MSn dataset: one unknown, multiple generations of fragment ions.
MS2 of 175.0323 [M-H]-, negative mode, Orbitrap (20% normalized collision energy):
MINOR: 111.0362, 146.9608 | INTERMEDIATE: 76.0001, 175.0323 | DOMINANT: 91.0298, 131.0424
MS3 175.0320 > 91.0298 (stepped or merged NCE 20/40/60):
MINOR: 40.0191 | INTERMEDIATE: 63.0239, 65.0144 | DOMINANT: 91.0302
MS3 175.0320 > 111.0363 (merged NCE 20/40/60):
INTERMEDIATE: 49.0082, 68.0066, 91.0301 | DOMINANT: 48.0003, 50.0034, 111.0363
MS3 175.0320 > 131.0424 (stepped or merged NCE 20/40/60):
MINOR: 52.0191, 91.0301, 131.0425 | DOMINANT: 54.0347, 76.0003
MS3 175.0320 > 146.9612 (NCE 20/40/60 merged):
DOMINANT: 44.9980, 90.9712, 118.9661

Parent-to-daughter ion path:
C6H5F2N2O2- -(CH2F2O2)-> C5H3N2-
C6H5F2N2O2- -(CHFO2)-> C5H4FN2-
C6H5F2N2O2- -(CO2)-> C5H5F2N2-
Which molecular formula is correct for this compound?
C6H6F2N2O2
Elucidated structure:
Cn1cc(C(=O)O)c(C(F)F)n1
Name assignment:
3-(DIFLUOROMETHYL)-1-METHYL-1H-PYRAZOLE-4-CARBOXYLIC ACID
